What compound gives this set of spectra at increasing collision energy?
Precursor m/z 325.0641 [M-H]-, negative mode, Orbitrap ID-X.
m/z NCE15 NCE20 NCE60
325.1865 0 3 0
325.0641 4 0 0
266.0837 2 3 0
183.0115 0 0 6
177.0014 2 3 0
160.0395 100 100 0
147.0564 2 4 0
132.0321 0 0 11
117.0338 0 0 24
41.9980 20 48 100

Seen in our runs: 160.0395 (C9H6NO2-) tops the low-energy scan, 41.9980 (CNO-) tops the high-energy scan.
Formula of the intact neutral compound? C17H14N2O3S. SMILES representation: COc1cccc(NC(=S)NC(=O)c2cc3ccccc3o2)c1.
